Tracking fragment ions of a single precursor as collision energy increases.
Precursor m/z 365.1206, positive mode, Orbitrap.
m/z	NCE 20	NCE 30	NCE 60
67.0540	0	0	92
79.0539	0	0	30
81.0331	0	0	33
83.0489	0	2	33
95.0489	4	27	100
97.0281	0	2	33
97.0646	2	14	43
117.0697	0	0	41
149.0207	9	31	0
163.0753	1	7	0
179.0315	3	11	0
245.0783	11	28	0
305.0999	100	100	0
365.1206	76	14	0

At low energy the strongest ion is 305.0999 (C14H18NaO6+), but at high energy 95.0489 (C6H7O+) outgrows it.
ADDUCT: [M+Na]+
FRAGMENTS: 305.0999 C14H18NaO6+; 245.0783 C12H14NaO4+; 179.0315 C7H8NaO4+; 149.0207 C6H6NaO3+; 97.0646 C6H9O+; 97.0281 C5H5O2+; 95.0489 C6H7O+; 83.0489 C5H7O+
FORMULA: C16H22O8
CLASS: Carboxylic acids and derivatives / Tricarboxylic acids and derivatives
SMILES: CC(=O)OC(C)C(C=CC(O)C(O)C1CC=CC(=O)O1)OC(C)=O
